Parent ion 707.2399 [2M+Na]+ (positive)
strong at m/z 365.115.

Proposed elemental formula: C15H22N2O5S. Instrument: Bruker timsTOF Pro 2. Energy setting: 20 eV. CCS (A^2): 261.9.
